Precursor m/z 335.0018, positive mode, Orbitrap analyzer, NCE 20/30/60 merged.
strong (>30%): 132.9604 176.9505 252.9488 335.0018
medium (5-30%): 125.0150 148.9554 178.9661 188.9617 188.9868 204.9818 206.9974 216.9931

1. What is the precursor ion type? [M+H]+
2. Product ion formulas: 252.9488 C8H7Cl2O3S+; 188.9868 C8H7Cl2O+; 132.9604 C5H3Cl2+; 125.0150 C7H6Cl+
3. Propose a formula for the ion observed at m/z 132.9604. C5H3Cl2+
4. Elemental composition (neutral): C12H12Cl2N2O3S
5. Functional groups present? benzene ring; imidazole; aryl chloride
6. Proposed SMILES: CCOc1cc(Cl)c(S(=O)(=O)n2ccnc2C)cc1Cl
